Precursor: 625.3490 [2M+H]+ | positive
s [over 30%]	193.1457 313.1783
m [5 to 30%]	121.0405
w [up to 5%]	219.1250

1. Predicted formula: C16H20N6O
2. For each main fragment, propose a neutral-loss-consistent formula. 313.1783 C16H21N6O+; 193.1457 C10H17N4+; 121.0405 C6H5N2O+
3. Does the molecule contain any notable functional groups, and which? urea, pyridine, piperidine
4. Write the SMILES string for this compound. O=C(Nc1cccnc1)N1CCC(c2nnc3n2CCC3)CC1
5. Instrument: Bruker timsTOF Pro 2
6. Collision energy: 20/40/60 eV combined
7. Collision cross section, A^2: 234.8
